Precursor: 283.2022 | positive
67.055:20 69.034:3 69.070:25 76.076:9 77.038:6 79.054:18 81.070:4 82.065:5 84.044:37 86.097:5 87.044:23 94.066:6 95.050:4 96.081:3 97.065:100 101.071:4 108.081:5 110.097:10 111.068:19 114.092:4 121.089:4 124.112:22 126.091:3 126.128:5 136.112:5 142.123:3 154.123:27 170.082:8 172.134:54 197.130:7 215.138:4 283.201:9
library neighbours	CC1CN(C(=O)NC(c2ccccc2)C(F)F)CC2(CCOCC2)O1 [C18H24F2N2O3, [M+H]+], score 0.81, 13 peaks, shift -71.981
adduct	[M+H]+
candidate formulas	C12H27FN2O4 (-2.0 ppm), C15H26N2O3 (+2.1 ppm), C13H28F2N2S (+2.8 ppm), C10H27ClN6O (+5.1 ppm), C15H26F4 (-7.6 ppm); 10 CHNOPSFCl formulas within 10 ppm
formula	C15H26N2O3
fragments	172.134 C9H18NO2+; 97.065 C6H9O+; 84.044 C4H6NO+
smiles	CC1CN(C(=O)NC(C)C2CC2)CC2(CCOCC2)O1
instrument	Bruker timsTOF Pro 2
collision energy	40 eV
ccs	170.0
